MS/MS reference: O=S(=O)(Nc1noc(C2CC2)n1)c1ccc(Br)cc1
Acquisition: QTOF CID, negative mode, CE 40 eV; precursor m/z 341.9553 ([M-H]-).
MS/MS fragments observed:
# DOMINANT [30-100%]
78.918, 154.950, 218.911
# INTERMEDIATE [5-30%]
170.945, 258.918
CCS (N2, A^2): 167.8
